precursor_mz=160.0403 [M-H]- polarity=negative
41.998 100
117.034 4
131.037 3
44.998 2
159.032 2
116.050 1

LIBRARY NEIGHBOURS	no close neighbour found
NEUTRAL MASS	161.0477
CANDIDATE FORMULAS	C9H7NO2 (-0.6 ppm), C4H8ClN5 (+4.7 ppm)
FORMULA	C9H7NO2
FRAGMENTS	41.998 CNO-
NAME	1,5-isoquinolinediol
SMILES	O=c1[nH]ccc2c(O)cccc12
INSTRUMENT	Orbitrap ID-X
COLLISION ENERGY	60% (normalized)
